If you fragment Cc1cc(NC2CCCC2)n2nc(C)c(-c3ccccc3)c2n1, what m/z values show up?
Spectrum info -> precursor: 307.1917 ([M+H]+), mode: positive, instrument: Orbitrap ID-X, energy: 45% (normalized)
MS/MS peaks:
large, > 30 %: 239.1290 [C14H15N4+]. medium, 5–30 %: 157.0755,198.1022 [C12H12N3+],222.1028 [C14H12N3+],224.1056 [C13H12N4+],307.1919 [C19H23N4+].
